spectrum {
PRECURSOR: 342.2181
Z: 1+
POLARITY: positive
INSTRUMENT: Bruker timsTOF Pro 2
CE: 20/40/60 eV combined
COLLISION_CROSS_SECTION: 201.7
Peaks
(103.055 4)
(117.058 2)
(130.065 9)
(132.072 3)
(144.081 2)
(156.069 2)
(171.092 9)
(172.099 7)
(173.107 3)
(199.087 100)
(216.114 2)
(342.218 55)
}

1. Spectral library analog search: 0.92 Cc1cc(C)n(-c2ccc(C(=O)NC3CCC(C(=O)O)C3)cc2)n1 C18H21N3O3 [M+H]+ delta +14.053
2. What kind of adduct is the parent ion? [M+H]+
3. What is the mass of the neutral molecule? 341.2103
4. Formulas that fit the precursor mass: C20H27N3O2 (+1.5 ppm), C17H28FN3O3 (-1.9 ppm), C19H32ClNO2 (-3.9 ppm), C14H29F2N3O4 (-5.2 ppm), C18H26F3N3 (+8.6 ppm); 29 CHNOPSFCl formulas within 10 ppm
5. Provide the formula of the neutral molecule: C20H27N3O2
6. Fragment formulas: 199.087 C12H11N2O+, 173.107 C11H13N2+, 172.099 C11H12N2+, 171.092 C11H11N2+, 130.065 C9H8N+
7. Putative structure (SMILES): n1c(C)cc(C)n1-c1ccc(C(=O)NCC2CC(C)OC(C)C2)cc1
8. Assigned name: 4-(3,5-dimethyl-1H-pyrazol-1-yl)-N-[(2,6-dimethyloxan-4-yl)methyl]benzamide
